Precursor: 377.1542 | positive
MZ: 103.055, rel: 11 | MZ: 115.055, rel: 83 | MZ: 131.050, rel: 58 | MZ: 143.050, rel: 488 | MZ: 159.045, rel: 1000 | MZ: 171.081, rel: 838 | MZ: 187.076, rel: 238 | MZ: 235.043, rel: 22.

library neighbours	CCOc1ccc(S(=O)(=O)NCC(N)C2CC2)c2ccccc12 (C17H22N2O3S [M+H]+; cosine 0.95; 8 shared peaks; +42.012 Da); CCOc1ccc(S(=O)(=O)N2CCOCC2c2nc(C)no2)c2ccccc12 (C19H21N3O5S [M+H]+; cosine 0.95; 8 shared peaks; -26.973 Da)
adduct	[M+H]+
formula	C19H24N2O4S
rdbe	9
smiles	CCOc1ccc(S(=O)(=O)NC2CCN(C(=O)CC)C2)c2ccccc12
instrument	Bruker timsTOF Pro 2
collision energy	40 eV
